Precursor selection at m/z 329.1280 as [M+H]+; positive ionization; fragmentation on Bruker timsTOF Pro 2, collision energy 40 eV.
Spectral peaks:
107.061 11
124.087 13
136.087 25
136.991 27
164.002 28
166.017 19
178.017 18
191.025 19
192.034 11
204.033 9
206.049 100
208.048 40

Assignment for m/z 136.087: C7H10N3+. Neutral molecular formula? C16H17ClN6. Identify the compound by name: 5-chloro-6-(3-{methyl[(pyrimidin-2-yl)methyl]amino}pyrrolidin-1-yl)pyridine-3-carbonitrile. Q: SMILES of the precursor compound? CN(Cc1ncccn1)C1CCN(c2ncc(C#N)cc2Cl)C1.
